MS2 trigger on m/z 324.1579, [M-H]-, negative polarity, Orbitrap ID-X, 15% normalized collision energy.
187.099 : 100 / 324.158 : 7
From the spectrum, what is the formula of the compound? C16H19N7O
Structural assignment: CCn1cc(NC(=O)N2CCN(c3ccc(C#N)cn3)CC2)cn1
Compound: 4-(5-cyanopyridin-2-yl)-N-(1-ethyl-1H-pyrazol-4-yl)piperazine-1-carboxamide
